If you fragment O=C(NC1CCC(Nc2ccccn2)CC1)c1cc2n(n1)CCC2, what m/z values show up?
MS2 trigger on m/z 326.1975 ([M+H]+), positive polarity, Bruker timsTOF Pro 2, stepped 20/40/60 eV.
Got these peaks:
mass/charge, intensity, ion
81.0707, 8, C6H9+
95.0618, 13, C5H7N2+
134.0720, 7, C7H8N3+
135.0556, 100, C7H7N2O+
175.1233, 15, C11H15N2+
232.1453, 30, C13H18N3O+
326.1928, 16, 
Ion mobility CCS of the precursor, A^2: 181.5
